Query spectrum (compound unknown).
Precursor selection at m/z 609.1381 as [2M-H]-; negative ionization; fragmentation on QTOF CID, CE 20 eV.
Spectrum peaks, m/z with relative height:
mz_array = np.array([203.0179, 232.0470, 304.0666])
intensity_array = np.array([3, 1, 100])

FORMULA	C12H16FNO5S
RDBE	5
SMILES	COc1ccc(S(=O)(=O)N(C)C(C)C(=O)O)c(C)c1F
